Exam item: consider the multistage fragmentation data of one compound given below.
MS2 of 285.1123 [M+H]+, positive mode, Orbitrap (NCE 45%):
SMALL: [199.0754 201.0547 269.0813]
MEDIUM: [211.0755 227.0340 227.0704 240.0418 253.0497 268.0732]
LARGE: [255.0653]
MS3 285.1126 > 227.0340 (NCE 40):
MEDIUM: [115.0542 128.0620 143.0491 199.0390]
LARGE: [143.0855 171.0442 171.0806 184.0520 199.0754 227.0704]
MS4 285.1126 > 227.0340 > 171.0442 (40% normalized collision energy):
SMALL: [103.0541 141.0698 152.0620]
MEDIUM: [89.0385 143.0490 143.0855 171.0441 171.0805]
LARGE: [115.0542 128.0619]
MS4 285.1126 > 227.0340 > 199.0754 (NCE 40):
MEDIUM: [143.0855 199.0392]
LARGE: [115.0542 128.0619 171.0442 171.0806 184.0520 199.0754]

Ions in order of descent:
C17H17O4+ -(C4H10)-> C13H7O4+ -(C2O2)-> C11H7O2+
{"formula": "C17H16O4", "class": "Furanocoumarins", "smiles": "C=CC(C)(C)c1c2occc2c(OC)c2ccc(=O)oc12", "name": "Furopinnarin", "main_genus": "Ruta"}
